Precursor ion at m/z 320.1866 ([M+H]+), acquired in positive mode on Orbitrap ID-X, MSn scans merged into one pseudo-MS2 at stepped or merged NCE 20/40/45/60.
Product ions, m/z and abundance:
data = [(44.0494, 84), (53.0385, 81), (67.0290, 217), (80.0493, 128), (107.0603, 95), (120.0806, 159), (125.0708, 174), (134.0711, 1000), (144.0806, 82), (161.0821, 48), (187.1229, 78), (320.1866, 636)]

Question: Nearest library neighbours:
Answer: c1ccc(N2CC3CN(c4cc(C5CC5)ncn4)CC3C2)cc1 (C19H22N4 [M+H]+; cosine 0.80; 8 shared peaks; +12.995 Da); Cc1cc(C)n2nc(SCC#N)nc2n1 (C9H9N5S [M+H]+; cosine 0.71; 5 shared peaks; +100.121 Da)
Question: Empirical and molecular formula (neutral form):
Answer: C19H21N5
Question: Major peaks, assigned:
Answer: 134.0711 C7H8N3+, 107.0603 C6H7N2+, 44.0494 C2H6N+
Question: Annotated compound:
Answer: 1-[4-(2,6-Dimethylpyrimidin-4-yl)piperazin-1-yl]isoquinoline
Question: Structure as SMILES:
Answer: Cc1cc(N2CCN(c3nccc4ccccc34)CC2)nc(C)n1
